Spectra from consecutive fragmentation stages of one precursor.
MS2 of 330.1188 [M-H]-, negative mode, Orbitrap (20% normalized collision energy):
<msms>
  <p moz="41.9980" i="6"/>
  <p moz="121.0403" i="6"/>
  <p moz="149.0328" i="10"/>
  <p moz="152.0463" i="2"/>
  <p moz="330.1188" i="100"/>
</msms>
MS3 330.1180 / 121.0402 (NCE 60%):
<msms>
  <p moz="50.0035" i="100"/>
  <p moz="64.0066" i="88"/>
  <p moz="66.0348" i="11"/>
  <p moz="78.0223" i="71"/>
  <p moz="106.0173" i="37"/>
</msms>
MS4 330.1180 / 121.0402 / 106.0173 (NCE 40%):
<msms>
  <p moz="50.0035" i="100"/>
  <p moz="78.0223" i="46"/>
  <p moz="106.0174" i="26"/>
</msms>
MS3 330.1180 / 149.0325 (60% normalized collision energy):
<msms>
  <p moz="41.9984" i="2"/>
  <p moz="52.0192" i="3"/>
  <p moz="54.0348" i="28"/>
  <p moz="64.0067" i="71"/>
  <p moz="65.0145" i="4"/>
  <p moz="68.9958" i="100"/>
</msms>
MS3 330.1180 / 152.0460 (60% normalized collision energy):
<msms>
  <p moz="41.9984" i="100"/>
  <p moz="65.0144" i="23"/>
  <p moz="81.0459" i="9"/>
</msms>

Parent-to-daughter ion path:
C13H15F3N5O2-, minus C7H10F3N3O gives C6H5N2O-, minus CH3 gives C5H2N2O-
C13H15F3N5O2-, minus C8H11N3O2 gives C5H4F3N2-
C13H15F3N5O2-, minus C7H9F3N2 gives C6H6N3O2-
Provide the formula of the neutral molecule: C13H16F3N5O2
Structure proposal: COC(C(=O)NCc1cc(C(F)(F)F)nn1C)c1cnn(C)c1
